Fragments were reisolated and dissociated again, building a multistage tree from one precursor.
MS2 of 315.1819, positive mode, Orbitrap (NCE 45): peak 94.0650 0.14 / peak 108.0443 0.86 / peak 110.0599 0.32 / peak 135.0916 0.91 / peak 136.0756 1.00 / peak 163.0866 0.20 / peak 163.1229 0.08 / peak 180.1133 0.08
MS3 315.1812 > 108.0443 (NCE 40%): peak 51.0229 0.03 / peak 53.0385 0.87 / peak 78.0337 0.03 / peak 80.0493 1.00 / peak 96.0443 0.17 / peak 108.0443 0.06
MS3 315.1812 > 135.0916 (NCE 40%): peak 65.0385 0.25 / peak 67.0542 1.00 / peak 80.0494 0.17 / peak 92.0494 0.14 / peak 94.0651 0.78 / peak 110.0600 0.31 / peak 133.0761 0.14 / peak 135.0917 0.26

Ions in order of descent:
C17H23N4O2+ -(C11H17N3O)-> C6H6NO+
C17H23N4O2+ -(C9H12N2O2)-> C8H11N2+
- Which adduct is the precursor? [M+H]+
- What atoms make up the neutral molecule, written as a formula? C17H22N4O2
- Structure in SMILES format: CCOc1ncccc1CNC(=O)C1CCc2nc(C)[nH]c2C1
